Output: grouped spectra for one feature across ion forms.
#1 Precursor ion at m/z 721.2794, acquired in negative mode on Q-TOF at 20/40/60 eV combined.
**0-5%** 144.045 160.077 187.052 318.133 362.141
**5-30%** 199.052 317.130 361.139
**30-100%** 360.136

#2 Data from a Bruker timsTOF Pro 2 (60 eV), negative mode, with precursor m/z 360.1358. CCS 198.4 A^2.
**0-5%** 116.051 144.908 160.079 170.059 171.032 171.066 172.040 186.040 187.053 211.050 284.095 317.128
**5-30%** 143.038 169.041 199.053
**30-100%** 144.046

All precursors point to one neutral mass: 361.1433 from 721.2794 as [2M-H]-; 361.1431 from 360.1358 as [M-H]-.
Proposed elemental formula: C21H19N3O3
Peak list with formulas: from the [2M-H]- precursor, 360.136 C21H18N3O3-; 317.130 C20H17N2O2-; 199.052 C11H7N2O2-; 187.052 C10H7N2O2-
Which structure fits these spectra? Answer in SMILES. c1(C(=O)N2CC(C(N)=O)C(c3ccccc3)C2)c[nH]c(=O)c2ccccc12
What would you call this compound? rac-(3R,4S)-1-(1-oxo-1,2-dihydroisoquinoline-4-carbonyl)-4-phenylpyrrolidine-3-carboxamide
